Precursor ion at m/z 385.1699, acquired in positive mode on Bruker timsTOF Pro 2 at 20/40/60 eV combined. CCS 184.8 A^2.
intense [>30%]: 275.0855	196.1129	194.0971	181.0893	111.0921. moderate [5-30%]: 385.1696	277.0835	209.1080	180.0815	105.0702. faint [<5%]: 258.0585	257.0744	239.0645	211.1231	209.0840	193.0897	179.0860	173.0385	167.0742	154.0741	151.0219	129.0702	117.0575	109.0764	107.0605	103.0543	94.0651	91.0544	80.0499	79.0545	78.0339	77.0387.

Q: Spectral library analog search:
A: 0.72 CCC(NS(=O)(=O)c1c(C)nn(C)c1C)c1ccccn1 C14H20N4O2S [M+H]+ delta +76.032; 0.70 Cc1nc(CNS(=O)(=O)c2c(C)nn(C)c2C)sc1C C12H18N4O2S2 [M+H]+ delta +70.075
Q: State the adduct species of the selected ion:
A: [M+H]+
Q: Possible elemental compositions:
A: C20H24N4O2S (+1.6 ppm), C14H29ClN4O4S (+7.3 ppm), C18H23F3N4S (+8.0 ppm), C20H29FO2S2 (+8.7 ppm), C14H29N2O8P (-9.2 ppm); 98 CHNOPSFCl formulas within 10 ppm
Q: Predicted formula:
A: C20H24N4O2S
Q: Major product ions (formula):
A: 275.0855 C14H15N2O2S+; 196.1129 C14H14N+; 194.0971 C14H12N+
Q: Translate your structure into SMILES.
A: Cc1ccc(CC(NS(=O)(=O)c2c(C)nn(C)c2C)c2ccccn2)cc1
